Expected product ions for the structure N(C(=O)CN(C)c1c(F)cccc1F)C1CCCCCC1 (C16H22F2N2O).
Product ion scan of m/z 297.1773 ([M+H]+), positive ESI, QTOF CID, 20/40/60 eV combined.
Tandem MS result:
297.178  9% C16H23F2N2O+, 156.063  100% C8H8F2N+, 141.039  4% C7H5F2N+, 140.031  5% C7H4F2N+, 128.032  3% C6H4F2N+, 127.036  2% C7H5F2+, 109.046  5%
